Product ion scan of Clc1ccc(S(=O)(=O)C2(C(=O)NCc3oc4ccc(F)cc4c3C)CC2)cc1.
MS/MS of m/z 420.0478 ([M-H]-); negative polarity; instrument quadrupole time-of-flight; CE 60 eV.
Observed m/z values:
- 101.0400,27
- 111.0006,100
- 111.0253,20
- 121.0457,92
- 125.0398,7
- 126.0111,91
- 126.9955,5
- 149.0402,29
- 150.0109,20
- 151.0564,8
- 174.9627,64
- 187.0567,38
- 188.0636,24
- 194.0380,49
- 201.0720,31
- 218.0388,6
